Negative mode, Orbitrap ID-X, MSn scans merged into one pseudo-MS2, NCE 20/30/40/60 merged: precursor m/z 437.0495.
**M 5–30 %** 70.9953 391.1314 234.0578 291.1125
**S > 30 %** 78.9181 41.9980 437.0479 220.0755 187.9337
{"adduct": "[M-H]-", "precursor_ion": "C22H18BrN2O3-", "fragments": "291.1125 C18H15N2O2-, 220.0755 C15H10NO-, 187.9337 C5H3BrNO2-, 78.9181 Br-, 41.9980 CNO-", "formula": "C22H19BrN2O3", "groups": "amide; methoxy; benzene ring; indole; furan; aryl bromide", "smiles": "COc1ccc(C(CNC(=O)c2ccc(Br)o2)c2c[nH]c3ccccc23)cc1"}
